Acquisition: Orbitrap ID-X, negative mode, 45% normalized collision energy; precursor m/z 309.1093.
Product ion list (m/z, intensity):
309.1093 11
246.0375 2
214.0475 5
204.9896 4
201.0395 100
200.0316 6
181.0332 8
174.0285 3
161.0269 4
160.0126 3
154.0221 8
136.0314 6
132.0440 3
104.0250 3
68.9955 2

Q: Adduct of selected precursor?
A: [M-H]-
Q: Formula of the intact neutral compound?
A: C13H13F3N6
Q: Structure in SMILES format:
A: Cn1cc(CCNc2nccn3nc(C(F)(F)F)cc23)cn1
